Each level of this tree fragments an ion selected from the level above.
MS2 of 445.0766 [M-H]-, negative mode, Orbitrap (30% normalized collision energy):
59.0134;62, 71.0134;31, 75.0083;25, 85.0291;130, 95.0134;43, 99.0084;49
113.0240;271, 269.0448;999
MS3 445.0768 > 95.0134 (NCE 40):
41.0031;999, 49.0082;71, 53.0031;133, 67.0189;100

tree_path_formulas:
C21H17O11- -(C16H14O9)-> C5H3O2-
{"formula": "C21H18O11", "class": "Phenylpropanoids and polyketides > Flavonoids > Flavonoid glycosides", "smiles": "O=C(O)C1OC(Oc2cc(O)c3c(=O)cc(-c4ccc(O)cc4)oc3c2)C(O)C(O)C1O", "name": "apigenin-7-O-glucuronide", "reported_from": "Tanacetum parthenium, Scutellaria baicalensis, among others"}
